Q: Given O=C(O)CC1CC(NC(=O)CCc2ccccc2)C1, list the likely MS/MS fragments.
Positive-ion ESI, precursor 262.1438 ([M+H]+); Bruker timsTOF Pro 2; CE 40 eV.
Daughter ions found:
# Dominant, 30-100%
105.070 [C8H9+]; 112.076 [C6H10NO+]
# Intermediate, 5-30%
71.050 [C4H7O+]; 77.039 [C6H5+]; 79.055 [C6H7+]; 91.055 [C7H7+]; 103.055 [C8H7+]
# Minor, 0-5%
67.055 [C5H7+]; 84.081 [C5H10N+]
